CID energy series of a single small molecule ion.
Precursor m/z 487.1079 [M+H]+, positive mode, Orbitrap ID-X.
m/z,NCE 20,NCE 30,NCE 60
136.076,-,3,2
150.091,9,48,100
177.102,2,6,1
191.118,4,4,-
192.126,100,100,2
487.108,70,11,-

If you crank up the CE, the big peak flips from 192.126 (C11H16N2O+) to 150.091 (C9H12NO+).
formula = C20H21F3N4O3S2
smiles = COc1cccc(N2CCN(S(=O)(=O)c3cc(-c4cc(C(F)(F)F)[nH]n4)sc3C)CC2)c1
name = 1-(3-METHOXYPHENYL)-4-({2-METHYL-5-[5-(TRIFLUOROMETHYL)-1H-PYRAZOL-3-YL]THIOPHEN-3-YL}SULFONYL)PIPERAZINE
